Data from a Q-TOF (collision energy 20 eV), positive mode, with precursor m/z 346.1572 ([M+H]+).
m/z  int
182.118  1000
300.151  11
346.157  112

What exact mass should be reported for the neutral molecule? 345.1489
Formula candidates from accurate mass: C18H20FN3O3 (+3.1 ppm), C13H18F3N7O (-7.4 ppm), C15H21F6NO (-8.1 ppm), C12H25ClFN3O5 (+9.4 ppm); 58 CHNOPSFCl formulas within 10 ppm
Based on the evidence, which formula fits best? C18H20FN3O3
Formula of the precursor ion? C18H21FN3O3+
Candidate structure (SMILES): C(c1nc(-c2ccc(F)cc2)no1)N1C(C(=O)O)CC2CCCCC21
